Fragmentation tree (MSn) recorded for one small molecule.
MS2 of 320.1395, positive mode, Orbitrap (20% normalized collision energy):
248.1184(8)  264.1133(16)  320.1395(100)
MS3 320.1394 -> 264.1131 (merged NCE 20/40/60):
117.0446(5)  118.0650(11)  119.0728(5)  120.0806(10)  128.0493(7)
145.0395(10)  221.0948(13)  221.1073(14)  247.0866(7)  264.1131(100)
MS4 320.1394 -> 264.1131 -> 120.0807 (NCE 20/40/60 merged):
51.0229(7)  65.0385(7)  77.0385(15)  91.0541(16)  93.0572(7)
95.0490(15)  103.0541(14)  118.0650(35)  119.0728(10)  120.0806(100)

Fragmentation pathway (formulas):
C19H18N3O2+ -(C3H4O)-> C16H14N3O+ -(C8H4N2O)-> C8H10N+
Q: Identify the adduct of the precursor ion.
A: [M+H]+
Q: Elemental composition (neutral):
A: C19H17N3O2
Q: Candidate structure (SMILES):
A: CCOC(=O)c1nc(N2CCc3ccccc32)c2ccccc2n1
